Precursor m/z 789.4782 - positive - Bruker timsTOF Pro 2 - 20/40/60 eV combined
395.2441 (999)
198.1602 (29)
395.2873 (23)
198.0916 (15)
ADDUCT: [2M+H]+
FORMULA: C23H30N4O2
PRECURSOR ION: C46H61N8O4+
GROUPS: amide; tertiary amine; benzene ring; pyridine; piperazine; pyrrolidine
SMILES: Cc1nc2ccccc2c(C)c1CC(=O)N1CCN(CC(=O)N2CCCC2)CC1
